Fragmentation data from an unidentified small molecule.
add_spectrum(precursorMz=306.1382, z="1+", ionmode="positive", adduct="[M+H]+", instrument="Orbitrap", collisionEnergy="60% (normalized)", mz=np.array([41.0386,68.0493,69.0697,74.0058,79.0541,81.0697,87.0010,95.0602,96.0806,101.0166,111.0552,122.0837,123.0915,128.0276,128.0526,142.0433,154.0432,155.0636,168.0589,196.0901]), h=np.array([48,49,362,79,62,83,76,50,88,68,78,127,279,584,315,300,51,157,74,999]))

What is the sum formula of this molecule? C14H19N5OS
Canonical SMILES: Cc1ccc(OCC2CCN(c3nc(C)ns3)CC2)nn1
